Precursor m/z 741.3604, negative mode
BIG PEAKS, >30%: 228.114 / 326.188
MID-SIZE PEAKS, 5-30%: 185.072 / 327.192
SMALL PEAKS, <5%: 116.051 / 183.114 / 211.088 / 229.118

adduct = [2M-H]-
formula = C20H25N3O4
groups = carboxylic acid; amide; benzene ring; indole; piperazine
smiles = CC(C)(C)C(C(=O)O)C(=O)N1CCN(C(=O)c2cc3ccccc3[nH]2)CC1
name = 2-[4-(1H-indole-2-carbonyl)piperazine-1-carbonyl]-3,3-dimethylbutanoic acid
instrument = Bruker timsTOF Pro 2
collision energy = 60 eV
ccs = 272.0
